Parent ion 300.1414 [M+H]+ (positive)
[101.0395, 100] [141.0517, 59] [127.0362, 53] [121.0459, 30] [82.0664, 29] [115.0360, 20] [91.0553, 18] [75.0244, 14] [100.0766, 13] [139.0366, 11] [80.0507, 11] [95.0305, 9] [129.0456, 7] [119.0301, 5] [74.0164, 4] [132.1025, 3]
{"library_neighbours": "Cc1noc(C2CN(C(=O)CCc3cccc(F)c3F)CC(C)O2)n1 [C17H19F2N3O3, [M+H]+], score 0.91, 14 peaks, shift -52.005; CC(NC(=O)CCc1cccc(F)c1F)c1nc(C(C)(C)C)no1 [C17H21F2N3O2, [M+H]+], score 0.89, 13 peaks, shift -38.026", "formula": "C15H19F2NO3", "fragments": "141.0517 C8H7F2+; 127.0362 C7H5F2+; 82.0664 C5H8N+", "smiles": "COC1CC(CO)N(C(=O)CCc2cccc(F)c2F)C1", "instrument": "Bruker timsTOF Pro 2", "collision_energy": "60 eV", "ccs": "161.8"}
